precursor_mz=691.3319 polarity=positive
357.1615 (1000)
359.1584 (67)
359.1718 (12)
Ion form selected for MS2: [2M+Na]+. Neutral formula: C18H26N2O2S. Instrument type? Bruker timsTOF Pro 2. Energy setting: 40 eV. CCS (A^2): 253.6.
